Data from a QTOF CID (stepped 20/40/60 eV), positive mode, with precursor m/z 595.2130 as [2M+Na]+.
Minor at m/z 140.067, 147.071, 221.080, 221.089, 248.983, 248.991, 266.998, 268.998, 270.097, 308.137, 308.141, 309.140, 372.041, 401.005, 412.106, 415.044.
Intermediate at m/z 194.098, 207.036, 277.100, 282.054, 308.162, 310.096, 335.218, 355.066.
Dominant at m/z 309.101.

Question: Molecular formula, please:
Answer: C16H15FN2O2
Question: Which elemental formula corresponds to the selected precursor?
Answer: C32H30F2N4NaO4+
Question: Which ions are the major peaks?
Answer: 309.101 C16H15FN2NaO2+
Question: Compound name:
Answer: N-[(3-carbamoylphenyl)methyl]-5-fluoro-2-methylbenzamide
Question: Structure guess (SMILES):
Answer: Cc1ccc(F)cc1C(=O)NCc1cccc(C(N)=O)c1
